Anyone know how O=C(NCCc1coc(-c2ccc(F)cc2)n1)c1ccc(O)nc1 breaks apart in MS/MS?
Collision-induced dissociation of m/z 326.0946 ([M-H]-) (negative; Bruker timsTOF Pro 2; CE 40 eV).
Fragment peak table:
DOMINANT, >30%: 94.031
INTERMEDIATE, 5-30%: 93.022 119.025 135.021 137.036 149.036 205.079
MINOR, <5%: 121.017 135.026 326.094
